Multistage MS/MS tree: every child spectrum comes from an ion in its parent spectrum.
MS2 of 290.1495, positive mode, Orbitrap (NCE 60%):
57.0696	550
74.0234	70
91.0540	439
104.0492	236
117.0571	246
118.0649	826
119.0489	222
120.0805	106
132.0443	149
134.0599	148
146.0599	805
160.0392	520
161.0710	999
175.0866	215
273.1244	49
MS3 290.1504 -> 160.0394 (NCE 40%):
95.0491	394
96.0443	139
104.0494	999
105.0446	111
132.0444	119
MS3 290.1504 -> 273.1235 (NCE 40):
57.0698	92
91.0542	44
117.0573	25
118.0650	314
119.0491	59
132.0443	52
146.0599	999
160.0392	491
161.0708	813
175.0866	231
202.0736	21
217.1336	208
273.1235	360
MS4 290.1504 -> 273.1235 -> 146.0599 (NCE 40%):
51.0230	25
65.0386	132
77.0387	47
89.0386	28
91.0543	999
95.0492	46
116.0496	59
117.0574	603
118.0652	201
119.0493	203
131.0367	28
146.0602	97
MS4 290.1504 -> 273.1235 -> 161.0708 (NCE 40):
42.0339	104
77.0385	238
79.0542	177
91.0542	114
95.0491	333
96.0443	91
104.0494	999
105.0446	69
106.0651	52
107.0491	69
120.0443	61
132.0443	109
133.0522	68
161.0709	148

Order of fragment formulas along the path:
C15H20N3O3+ -(C6H14N2O)-> C9H6NO2+
C15H20N3O3+ -(H3N)-> C15H17N2O3+ -(C6H9NO2)-> C9H8NO+
C15H20N3O3+ -(H3N)-> C15H17N2O3+ -(C6H8O2)-> C9H9N2O+
- Anyone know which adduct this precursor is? [M+H]+
- What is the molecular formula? C15H19N3O3
- Structure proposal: Cc1ccc(C(N)=O)cc1N1C(=O)CN(CC(C)C)C1=O
